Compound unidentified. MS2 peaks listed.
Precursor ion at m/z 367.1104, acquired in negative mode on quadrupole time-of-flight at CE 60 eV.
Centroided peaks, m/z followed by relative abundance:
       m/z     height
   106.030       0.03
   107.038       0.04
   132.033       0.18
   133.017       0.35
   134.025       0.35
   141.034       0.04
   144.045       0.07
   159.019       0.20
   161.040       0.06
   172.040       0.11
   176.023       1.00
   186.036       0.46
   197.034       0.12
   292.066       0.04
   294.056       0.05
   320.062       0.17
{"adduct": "[M-H]-", "neutral_mass": "368.1172", "precursor_ion": "C20H16FN2O4-", "fragments": "186.036 C11H5FNO-, 134.025 C7H4NO2-, 133.017 C7H3NO2-", "formula": "C20H17FN2O4", "rdbe": "13", "smiles": "CCOc1ccc(NC(=O)c2ccc(-c3ccc(F)cc3)o2)c(C(N)=O)c1"}
